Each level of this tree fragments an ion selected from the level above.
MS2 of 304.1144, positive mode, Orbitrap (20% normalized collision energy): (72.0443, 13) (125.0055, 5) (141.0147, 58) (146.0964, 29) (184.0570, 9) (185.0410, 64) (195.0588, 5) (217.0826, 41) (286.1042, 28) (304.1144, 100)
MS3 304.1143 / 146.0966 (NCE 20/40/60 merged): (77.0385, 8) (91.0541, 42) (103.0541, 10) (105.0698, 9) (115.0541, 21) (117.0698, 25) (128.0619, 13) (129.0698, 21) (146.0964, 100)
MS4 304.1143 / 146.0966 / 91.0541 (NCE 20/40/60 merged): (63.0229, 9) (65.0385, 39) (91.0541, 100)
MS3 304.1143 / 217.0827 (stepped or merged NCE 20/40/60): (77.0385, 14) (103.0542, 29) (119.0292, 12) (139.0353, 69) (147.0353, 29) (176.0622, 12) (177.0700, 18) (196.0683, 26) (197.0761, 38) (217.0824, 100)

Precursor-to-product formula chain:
C17H16F2NO2+, minus C7H4F2O2 gives C10H12N+, minus C3H5N gives C7H7+
Which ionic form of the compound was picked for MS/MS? [M+H]+. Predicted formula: C17H15F2NO2. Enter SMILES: O=C(c1c(F)cccc1F)N1CCOC(c2ccccc2)C1.
